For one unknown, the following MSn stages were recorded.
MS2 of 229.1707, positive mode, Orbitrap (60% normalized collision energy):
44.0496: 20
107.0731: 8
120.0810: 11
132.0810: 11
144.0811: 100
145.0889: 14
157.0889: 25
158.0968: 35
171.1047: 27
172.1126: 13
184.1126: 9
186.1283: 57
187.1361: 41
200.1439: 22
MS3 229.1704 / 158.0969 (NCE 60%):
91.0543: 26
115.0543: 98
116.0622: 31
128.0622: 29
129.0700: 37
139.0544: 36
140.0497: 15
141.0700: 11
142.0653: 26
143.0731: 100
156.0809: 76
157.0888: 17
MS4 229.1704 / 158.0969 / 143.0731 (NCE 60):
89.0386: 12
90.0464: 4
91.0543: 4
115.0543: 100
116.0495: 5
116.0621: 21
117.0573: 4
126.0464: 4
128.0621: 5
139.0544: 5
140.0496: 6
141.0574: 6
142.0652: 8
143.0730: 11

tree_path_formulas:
C15H21N2+, minus C4H9N gives C11H12N+, minus CH3 gives C10H9N+
ADDUCT	[M+H]+
FORMULA	C15H20N2
CLASS	Benzodiazepines / 1,4-benzodiazepines
SMILES	c1cc2c3c(c1)C1CCCC1CN3CCNC2
NAME	Vabicaserin
